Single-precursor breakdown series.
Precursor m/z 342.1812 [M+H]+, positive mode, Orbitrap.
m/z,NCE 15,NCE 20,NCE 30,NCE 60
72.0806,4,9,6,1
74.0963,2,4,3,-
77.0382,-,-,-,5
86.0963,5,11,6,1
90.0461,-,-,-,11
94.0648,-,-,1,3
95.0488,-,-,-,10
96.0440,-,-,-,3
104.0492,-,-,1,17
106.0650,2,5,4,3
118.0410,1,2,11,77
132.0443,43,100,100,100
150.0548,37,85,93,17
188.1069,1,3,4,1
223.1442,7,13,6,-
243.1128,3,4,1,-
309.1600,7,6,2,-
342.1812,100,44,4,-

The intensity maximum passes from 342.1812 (C19H24N3O3+) at low energy to 132.0443 (C8H6NO+) at high energy.
Q: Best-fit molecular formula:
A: C19H23N3O3
Q: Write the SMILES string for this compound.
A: CCCCN(Cc1ccc(C(=O)NO)cc1)C(=O)Nc1ccccc1
Q: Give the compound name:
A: Nexturastat A
